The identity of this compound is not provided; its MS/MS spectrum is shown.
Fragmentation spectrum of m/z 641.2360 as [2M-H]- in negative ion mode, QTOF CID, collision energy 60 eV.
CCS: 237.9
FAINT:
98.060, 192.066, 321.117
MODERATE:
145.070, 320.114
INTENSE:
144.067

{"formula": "C16H19NO6", "smiles": "O=C(Cc1ccc2c(c1)OCCO2)N1CCC(O)(C(=O)O)CC1", "name": "1-[2-(2,3-dihydro-1,4-benzodioxin-6-yl)acetyl]-4-hydroxypiperidine-4-carboxylic acid"}
